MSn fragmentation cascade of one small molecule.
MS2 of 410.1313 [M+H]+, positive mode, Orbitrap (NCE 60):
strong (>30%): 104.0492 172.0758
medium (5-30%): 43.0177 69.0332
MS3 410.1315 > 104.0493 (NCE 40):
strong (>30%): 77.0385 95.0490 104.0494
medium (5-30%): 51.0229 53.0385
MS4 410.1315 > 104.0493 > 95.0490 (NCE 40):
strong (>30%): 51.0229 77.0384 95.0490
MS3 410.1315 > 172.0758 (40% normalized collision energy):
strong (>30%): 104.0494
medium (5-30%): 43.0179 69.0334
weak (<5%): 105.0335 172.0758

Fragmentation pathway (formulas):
C22H18F2N3O3+ -(C11H8F2N2O2)-> C11H10NO+
1. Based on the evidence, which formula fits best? C22H17F2N3O3
2. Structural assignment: Cc1oc(-c2ccccc2)nc1Cn1c(=O)n(C2CC2)c(=O)c2cc(F)c(F)cc21
